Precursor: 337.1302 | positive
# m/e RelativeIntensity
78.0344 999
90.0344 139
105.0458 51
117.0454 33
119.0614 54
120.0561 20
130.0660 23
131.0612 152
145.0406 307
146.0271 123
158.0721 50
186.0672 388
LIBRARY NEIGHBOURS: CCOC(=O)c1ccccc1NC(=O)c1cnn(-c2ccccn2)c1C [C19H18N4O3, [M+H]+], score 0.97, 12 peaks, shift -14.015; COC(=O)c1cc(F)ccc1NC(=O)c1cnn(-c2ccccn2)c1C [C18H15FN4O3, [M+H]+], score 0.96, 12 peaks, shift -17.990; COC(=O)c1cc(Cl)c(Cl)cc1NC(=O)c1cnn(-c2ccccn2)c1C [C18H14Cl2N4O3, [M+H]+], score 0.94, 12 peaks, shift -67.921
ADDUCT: [M+H]+
FORMULA: C18H16N4O3
GROUPS: ester, amide, methoxy, benzene ring, pyridine, pyrazole
SMILES: COC(=O)c1ccccc1NC(=O)c1cnn(-c2ccccn2)c1C
INSTRUMENT: Bruker timsTOF Pro 2
COLLISION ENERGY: 60 eV
CCS: 181.3
